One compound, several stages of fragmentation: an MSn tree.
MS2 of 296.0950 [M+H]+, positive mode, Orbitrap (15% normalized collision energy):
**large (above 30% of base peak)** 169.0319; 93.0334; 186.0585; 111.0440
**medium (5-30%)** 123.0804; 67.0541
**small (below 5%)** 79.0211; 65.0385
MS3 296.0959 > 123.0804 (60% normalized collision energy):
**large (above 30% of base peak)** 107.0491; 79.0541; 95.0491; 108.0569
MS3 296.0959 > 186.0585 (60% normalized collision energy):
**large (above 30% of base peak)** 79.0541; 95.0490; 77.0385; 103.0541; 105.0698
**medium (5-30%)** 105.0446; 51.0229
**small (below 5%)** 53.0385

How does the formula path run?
C14H18NO4S+ -(C6H6O2)-> C8H12NO2S+
- Assigned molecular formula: C14H17NO4S
- Structure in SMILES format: Cc1ccc(S(=O)(=O)NC2C=CC(C(=O)O)C2)cc1C
- Exam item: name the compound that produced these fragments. 4-(3,4-dimethylbenzenesulfonamido)cyclopent-2-ene-1-carboxylic acid
